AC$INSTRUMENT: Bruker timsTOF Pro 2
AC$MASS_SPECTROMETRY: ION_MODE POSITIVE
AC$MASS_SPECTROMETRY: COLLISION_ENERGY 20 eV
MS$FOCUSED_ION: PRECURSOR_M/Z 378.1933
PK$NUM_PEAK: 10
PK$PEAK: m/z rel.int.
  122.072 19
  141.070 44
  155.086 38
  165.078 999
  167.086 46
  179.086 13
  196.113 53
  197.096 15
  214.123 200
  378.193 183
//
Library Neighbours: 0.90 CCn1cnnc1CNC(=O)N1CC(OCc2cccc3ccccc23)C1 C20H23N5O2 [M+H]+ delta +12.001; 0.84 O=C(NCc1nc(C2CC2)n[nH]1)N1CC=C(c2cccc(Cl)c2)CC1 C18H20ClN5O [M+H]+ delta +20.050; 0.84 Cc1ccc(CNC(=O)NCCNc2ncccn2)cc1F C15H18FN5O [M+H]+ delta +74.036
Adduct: [M+H]+
Neutral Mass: 377.1852
Formula: C21H23N5O2
Smiles: O=C(NCc1nnc2n1CCC2)N1CC(OCc2cccc3ccccc23)C1
